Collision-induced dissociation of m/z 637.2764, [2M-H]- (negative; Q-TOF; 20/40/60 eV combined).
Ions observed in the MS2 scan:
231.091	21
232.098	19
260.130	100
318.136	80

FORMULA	C17H21NO5
FRAGMENTS	318.136 C17H20NO5-; 260.130 C15H18NO3-; 232.098 C13H14NO3-
SMILES	C=C1CCN(C(=O)c2ccc(OCC(=O)O)c(OCC)c2)CC1
NAME	2-[2-ethoxy-4-(4-methylidenepiperidine-1-carbonyl)phenoxy]acetic acid
